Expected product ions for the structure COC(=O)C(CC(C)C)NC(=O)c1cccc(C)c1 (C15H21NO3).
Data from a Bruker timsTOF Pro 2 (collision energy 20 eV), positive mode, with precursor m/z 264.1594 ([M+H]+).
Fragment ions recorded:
204.1393 [11] = C13H18NO+
119.0499 [100] = C8H7O+
91.0546 [7] = C7H7+
